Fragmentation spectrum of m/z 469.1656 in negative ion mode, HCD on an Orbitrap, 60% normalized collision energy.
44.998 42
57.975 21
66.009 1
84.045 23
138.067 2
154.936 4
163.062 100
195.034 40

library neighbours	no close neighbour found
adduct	[M+HCOO]-
formula	C21H24N6O2S
fragments	84.045 C4H6NO-
smiles	O=C(NCCc1c[nH]c2ccccc12)C1CCCN1c1nnc(N2CCCC2=O)s1
